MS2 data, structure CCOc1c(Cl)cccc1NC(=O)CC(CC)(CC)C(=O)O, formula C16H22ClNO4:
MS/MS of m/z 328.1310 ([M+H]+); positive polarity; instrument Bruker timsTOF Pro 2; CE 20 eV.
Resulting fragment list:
n;m/z (Th);INTENSITY;assignment
1;83.0859;0.20;C6H11+
2;129.0915;0.24;C7H13O2+
3;144.0213;0.18;C6H7ClNO+
4;172.0529;1.00;C8H11ClNO+
5;282.0896;0.47;C14H17ClNO3+
6;310.1208;0.40;C16H21ClNO3+
CCS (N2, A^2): 174.1
